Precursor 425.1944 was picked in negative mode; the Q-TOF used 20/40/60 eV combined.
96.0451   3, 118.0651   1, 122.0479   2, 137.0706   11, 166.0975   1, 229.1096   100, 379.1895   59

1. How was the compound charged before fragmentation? [M+HCOO]-
2. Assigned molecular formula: C20H24N6O2
3. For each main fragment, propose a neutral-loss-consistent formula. 379.1895 C20H23N6O2-; 229.1096 C12H13N4O-; 137.0706 C7H9N2O-
4. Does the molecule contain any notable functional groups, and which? urea; benzene ring; piperidine; pyrazole
5. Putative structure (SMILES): Cc1noc(C2CCCN(C(=O)NCc3ccccc3Cn3cccn3)C2)n1
